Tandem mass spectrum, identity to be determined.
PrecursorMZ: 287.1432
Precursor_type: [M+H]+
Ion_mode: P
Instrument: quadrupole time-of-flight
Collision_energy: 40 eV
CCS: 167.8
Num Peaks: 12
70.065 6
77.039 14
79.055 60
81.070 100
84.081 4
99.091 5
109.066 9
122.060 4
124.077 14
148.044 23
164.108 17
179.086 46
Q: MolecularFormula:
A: C13H22N2O3S
Q: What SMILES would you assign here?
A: S(C)(=O)(=O)N1CCC(N(C)C(=O)C2CC2C2CC2)C1
